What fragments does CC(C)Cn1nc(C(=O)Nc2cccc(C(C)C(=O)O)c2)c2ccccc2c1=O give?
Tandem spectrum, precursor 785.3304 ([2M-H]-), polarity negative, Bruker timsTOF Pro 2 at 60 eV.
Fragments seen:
major: m/z 102.035 201.104 348.172
moderate: m/z 330.161
minor: m/z 146.061
CCS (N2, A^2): 270.7
